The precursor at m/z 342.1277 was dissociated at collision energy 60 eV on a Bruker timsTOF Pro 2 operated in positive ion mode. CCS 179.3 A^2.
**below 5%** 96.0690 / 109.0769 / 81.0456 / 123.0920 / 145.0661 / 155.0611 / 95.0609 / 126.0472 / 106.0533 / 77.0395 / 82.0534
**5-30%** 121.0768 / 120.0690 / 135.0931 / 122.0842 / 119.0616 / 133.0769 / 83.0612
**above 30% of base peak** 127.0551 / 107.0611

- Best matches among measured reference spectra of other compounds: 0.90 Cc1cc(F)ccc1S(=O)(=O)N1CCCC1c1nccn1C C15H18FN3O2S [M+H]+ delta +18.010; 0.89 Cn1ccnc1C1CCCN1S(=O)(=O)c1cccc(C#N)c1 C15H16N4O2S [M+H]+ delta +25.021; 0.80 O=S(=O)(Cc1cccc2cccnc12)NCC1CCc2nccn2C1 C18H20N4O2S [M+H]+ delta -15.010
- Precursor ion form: [M+H]+
- Mass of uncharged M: 341.1198
- What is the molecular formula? C18H19N3O2S
- Groups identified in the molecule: sulfonamide; benzene ring; pyrrolidine; imidazole
- SMILES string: Cn1ccnc1C1CCCN1S(=O)(=O)c1ccc2ccccc2c1
- Common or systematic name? 1-methyl-2-[1-(naphthalene-2-sulfonyl)pyrrolidin-2-yl]-1H-imidazole
